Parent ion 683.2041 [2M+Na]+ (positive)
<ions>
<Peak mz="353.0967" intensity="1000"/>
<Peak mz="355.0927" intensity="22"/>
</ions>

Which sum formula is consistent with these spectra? C14H22N2O3S2
State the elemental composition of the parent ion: C28H44N4NaO6S4+
Instrument: Bruker timsTOF Pro 2
Which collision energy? 40 eV
Collision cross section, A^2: 237.3
